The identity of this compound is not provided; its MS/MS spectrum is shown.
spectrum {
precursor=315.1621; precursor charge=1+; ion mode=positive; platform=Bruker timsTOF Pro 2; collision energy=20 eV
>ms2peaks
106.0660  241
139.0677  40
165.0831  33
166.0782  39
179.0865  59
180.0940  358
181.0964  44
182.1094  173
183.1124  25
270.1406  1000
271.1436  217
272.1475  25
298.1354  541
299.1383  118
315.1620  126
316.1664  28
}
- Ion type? [M+H]+
- Suggest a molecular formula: C17H19FN4O
- Which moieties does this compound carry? amide, primary amine, aniline nitrogen, benzene ring, pyridine, piperazine, aryl fluoride
- What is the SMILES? NC(C(=O)N1CCN(c2ccc(F)cn2)CC1)c1ccccc1
